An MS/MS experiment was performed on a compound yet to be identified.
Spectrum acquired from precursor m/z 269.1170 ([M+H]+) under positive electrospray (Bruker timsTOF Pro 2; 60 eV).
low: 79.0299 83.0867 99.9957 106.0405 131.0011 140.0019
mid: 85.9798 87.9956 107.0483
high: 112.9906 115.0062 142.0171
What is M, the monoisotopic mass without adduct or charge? 268.1091. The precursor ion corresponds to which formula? C12H18ClN4O+. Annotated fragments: 142.0171 C5H5ClN3+; 115.0062 C4H4ClN2+; 112.9906 C4H2ClN2+; 107.0483 C7H7O+. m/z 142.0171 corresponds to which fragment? C5H5ClN3+. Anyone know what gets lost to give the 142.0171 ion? C7H13NO. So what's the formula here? C12H17ClN4O. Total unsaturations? 6. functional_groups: amide, aniline nitrogen, pyrimidine, aryl chloride. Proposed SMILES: O=C(CNc1ncc(Cl)cn1)NC1CCCCC1.
